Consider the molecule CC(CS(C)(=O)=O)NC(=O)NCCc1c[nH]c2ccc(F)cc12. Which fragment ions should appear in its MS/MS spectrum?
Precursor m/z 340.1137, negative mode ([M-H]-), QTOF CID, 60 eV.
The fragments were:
177.0831  98 (C10H10FN2-)
160.0569  51 (C10H7FN-)
147.0487  100
146.0408  9
134.0404  10 (C8H5FN-)
126.0344  3
119.0159  5
103.9934  8
93.0018  29 (C2H5O2S-)
77.9784  26 (CH2O2S-)
63.9621  7 (O2S-)
CCS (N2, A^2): 187.1
